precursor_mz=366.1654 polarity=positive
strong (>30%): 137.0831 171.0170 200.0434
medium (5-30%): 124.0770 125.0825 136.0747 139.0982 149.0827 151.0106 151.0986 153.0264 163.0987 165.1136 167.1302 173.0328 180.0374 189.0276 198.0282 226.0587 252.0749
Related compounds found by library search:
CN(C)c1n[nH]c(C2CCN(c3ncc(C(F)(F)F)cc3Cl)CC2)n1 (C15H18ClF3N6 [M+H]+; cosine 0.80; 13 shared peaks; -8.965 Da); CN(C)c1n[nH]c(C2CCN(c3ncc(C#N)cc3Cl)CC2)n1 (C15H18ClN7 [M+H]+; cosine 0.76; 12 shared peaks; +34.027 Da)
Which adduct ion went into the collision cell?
[M+H]+
Monoisotopic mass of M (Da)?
365.1576
What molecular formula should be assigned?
C16H18F3N7
Annotated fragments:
252.0749 C12H9F3N3+, 200.0434 C8H5F3N3+, 171.0170 C7H2F3N2+, 163.0987 C8H11N4+, 153.0264 C7H3F2N2+, 151.0986 C7H11N4+, 139.0982 C6H11N4+, 137.0831 C6H9N4+
Structural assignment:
C1CN(c2ccc(C(F)(F)F)c(C#N)n2)CCC1c1nc(N(C)C)n[nH]1
MS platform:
Bruker timsTOF Pro 2
Which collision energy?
60 eV
Collision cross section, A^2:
175.8
